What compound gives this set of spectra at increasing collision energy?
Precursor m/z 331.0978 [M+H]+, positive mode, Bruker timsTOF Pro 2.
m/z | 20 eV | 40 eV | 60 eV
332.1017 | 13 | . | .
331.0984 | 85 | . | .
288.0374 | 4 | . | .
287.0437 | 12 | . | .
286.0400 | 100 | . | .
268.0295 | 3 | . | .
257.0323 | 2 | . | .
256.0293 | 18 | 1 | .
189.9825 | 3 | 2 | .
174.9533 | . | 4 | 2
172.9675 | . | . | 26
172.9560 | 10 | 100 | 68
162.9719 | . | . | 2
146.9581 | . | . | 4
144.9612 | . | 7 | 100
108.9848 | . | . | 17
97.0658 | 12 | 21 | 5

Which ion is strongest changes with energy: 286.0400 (C13H14Cl2NO2+) at the low end, 144.9612 (C6H3Cl2+) at the high end.
Question: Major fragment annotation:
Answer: 286.0400 C13H14Cl2NO2+, 256.0293 C12H12Cl2NO+, 172.9560 C7H3Cl2O+, 144.9612 C6H3Cl2+, 108.9848 C6H2Cl+, 97.0658 C6H9O+
Question: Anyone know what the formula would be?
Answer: C15H20Cl2N2O2
Question: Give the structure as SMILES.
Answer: CN(C)C1(CNC(=O)c2ccc(Cl)c(Cl)c2)CCOCC1
